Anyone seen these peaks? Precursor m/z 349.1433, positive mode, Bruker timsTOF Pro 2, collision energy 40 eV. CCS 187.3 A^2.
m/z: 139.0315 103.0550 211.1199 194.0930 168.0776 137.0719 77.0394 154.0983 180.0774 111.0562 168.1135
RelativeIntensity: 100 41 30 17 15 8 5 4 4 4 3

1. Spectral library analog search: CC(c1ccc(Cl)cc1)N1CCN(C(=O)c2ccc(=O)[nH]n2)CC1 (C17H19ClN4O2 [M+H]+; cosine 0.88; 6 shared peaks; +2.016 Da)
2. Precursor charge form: [M+H]+
3. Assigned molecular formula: C17H21ClN4O2
4. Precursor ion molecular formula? C17H22ClN4O2+
5. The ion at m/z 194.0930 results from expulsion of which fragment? C8H10ClN
6. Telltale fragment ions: 77.0394 = phenyl
7. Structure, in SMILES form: CC(c1ccccc1Cl)N1CCN(c2cc(=O)n(C)c(=O)[nH]2)CC1
